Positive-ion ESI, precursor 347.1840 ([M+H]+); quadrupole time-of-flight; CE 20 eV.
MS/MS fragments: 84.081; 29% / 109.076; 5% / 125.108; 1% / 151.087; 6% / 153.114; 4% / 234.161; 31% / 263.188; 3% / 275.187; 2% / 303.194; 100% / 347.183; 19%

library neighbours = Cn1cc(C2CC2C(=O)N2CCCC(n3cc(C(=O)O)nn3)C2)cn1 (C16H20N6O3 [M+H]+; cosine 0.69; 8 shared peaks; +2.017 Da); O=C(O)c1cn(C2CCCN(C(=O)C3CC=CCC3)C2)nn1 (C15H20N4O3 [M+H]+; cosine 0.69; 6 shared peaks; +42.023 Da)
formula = C16H22N6O3
fragments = 303.194 C15H23N6O+; 234.161 C13H20N3O+; 151.087 C8H11N2O+; 109.076 C6H9N2+; 84.081 C5H10N+
neutral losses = CO2 (carbon dioxide) to 303.194
smiles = Cc1nn(C)cc1CCC(=O)N1CCCC(n2cc(C(=O)O)nn2)C1
name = 1-{1-[3-(1,3-dimethyl-1H-pyrazol-4-yl)propanoyl]piperidin-3-yl}-1H-1,2,3-triazole-4-carboxylic acid
